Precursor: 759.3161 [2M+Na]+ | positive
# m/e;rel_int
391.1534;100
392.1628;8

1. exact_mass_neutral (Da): 368.1649
2. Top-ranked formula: C20H21FN4O2
3. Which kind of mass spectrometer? Bruker timsTOF Pro 2
4. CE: 20/40/60 eV combined
5. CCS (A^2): 271.8
